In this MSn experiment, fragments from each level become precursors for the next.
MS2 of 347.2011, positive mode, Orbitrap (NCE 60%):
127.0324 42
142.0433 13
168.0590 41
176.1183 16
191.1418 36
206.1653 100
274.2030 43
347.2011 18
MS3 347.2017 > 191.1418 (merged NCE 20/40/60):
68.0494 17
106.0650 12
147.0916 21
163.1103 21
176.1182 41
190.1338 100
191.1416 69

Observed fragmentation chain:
C17H27N6S+ -(C6H10N3S)-> C11H17N3+
So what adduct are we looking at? [M+H]+. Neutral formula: C17H26N6S. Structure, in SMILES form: Cc1nsc(N2CCN(c3nc(C(C)(C)C)nc(C)c3C)CC2)n1.
